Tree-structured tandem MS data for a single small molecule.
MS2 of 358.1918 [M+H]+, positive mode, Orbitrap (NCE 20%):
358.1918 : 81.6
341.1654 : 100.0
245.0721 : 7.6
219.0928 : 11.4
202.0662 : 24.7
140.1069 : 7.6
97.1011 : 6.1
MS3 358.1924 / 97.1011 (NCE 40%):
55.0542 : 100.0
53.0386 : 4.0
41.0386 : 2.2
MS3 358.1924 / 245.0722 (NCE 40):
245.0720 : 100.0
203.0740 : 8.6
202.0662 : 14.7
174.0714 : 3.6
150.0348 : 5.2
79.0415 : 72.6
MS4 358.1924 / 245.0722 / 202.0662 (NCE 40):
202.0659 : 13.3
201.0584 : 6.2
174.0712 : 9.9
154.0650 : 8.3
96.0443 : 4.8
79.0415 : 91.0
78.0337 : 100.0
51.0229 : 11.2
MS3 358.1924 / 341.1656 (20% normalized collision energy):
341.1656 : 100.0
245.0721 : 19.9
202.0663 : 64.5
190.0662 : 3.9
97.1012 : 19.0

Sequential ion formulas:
C20H25FN3O2+, minus C13H12FN3O2 gives C7H13+
C20H25FN3O2+, minus C7H15N gives C13H10FN2O2+, minus CHNO gives C12H9FNO+
C20H25FN3O2+, minus H3N gives C20H22FN2O2+
Formula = C20H24FN3O2
Smiles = CC1(N)CCCCC1C(=O)NCc1ccc(Oc2cccnc2)c(F)c1
